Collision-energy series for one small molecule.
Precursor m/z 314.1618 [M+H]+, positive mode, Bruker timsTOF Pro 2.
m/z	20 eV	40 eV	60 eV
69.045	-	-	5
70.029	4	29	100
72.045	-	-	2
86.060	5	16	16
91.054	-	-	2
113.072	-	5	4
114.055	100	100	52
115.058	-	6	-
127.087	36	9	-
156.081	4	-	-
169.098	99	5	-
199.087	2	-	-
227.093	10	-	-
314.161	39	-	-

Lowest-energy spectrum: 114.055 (C5H8NO2+) on top. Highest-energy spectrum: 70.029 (C3H4NO+) on top.
{"formula": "C16H19N5O2", "smiles": "C1CN(C(=O)N2CC(n3cc(-c4ccccc4)nn3)C2)CCO1", "name": "4-[3-(4-phenyl-1H-1,2,3-triazol-1-yl)azetidine-1-carbonyl]morpholine"}
